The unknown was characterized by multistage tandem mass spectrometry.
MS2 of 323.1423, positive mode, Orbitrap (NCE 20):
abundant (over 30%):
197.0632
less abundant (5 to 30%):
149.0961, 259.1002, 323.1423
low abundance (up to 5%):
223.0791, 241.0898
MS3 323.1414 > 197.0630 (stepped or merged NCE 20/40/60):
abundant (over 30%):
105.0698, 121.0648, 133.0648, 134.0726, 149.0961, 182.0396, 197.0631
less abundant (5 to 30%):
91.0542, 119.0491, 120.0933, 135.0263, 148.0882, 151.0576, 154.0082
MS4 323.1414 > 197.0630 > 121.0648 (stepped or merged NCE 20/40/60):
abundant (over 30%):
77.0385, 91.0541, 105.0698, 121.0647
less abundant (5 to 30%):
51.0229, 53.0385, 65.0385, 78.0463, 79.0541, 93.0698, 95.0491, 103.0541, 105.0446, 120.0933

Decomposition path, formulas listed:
C16H23N2O3S+ -(C6H10N2O)-> C10H13O2S+ -(C2H4OS)-> C8H9O+
adduct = [M+H]+
formula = C16H22N2O3S
smiles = CCOc1ccc(C(C)(C)C)cc1S(=O)(=O)n1ccc(C)n1
